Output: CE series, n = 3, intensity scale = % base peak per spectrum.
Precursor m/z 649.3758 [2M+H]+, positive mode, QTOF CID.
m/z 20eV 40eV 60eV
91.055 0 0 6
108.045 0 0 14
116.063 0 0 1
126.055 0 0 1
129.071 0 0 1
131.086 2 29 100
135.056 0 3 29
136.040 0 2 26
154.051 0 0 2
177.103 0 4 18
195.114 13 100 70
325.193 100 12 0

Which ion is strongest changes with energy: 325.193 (C20H25N2O2+) at the low end, 131.086 (C10H11+) at the high end.
Fragments: 325.193 C20H25N2O2+; 195.114 C10H15N2O2+; 177.103 C10H13N2O+; 136.040 C7H6NO2+; 135.056 C7H7N2O+; 131.086 C10H11+; 108.045 C6H6NO+
Formula: C20H24N2O2
Name: 6-hydroxy-4-methyl-N-propyl-N-(1,2,3,4-tetrahydronaphthalen-2-yl)pyridine-2-carboxamide
Smiles: CCCN(C(=O)c1cc(C)cc(O)n1)C1CCc2ccccc2C1
